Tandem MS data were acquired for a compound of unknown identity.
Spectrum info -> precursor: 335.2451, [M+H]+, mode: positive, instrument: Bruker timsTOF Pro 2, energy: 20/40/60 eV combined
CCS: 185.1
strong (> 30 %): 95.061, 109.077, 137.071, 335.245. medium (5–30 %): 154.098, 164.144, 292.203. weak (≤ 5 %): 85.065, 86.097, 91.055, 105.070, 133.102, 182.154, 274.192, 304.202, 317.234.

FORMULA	C18H30N4O2
SMILES	CC(C)C1N(C)CC12CC(O)C(NC(=O)CCc1ccn(C)n1)C2
